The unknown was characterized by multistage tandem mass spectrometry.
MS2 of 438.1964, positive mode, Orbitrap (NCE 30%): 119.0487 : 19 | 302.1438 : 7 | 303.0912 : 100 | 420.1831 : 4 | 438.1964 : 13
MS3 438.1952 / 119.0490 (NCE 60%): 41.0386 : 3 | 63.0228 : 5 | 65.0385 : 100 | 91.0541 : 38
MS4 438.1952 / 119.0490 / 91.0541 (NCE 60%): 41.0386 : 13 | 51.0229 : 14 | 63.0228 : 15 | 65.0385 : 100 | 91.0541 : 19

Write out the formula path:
C23H28N5O2S+, minus C15H21N5OS gives C8H7O+, minus CO gives C7H7+
1. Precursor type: [M+H]+
2. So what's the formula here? C23H27N5O2S
3. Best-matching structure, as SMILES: CCc1cccc(C)c1NC(=O)CSc1nnc(CNC(=O)c2cccc(C)c2)n1C
